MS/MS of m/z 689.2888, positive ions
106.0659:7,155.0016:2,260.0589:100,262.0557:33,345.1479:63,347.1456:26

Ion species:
[2M+H]+
Monoisotopic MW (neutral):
344.1404
Molecular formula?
C18H21ClN4O
What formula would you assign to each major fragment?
345.1479 C18H22ClN4O+; 260.0589 C13H11ClN3O+; 106.0659 C7H8N+
Connectivity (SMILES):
Cc1ccc(CNc2ncc(C(=O)N3CCCCC3)cc2Cl)cn1
Q: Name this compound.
3-chloro-N-[(6-methylpyridin-3-yl)methyl]-5-(piperidine-1-carbonyl)pyridin-2-amine
Instrument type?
Bruker timsTOF Pro 2
Which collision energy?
60 eV
Collision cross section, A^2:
254.4
